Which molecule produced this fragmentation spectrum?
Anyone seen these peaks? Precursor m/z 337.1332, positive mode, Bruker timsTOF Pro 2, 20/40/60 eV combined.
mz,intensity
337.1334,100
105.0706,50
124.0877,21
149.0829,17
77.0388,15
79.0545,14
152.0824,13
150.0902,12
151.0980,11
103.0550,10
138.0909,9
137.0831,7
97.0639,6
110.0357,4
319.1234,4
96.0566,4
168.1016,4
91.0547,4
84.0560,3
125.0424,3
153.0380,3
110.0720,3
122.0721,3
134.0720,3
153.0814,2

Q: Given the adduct [M+H]+, what is the neutral mass? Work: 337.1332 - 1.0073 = 336.1259 Da.
formula_candidates=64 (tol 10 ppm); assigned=C15H20N4O3S; error=+0.9 ppm; rdbe=8
Reading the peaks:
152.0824 C7H10N3O+, loss of C8H11NO2S
151.0980 C7H11N4+, loss of C8H10O3S
149.0829 C7H9N4+, loss of C8H12O3S
124.0877 C6H10N3+, loss of C9H11NO3S
105.0706 C8H9+, loss of C7H12N4O3S
103.0550 C8H7+, loss of C7H14N4O3S
77.0388 C6H5+, loss of C9H16N4O3S; phenyl
Interpreted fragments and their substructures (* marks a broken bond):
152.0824 *C1CCOC1c1nc(C)n[nH]1
105.0706 *c1cc(C)ccc1C
103.0550 *c1cc(C)ccc1C
Conclusion: 2,5-dimethyl-N-[(2R,3S)-2-(3-methyl-1H-1,2,4-triazol-5-yl)oxolan-3-yl]benzene-1-sulfonamide, C15H20N4O3S, Cc1ccc(C)c(S(=O)(=O)NC2CCOC2c2nc(C)n[nH]2)c1.
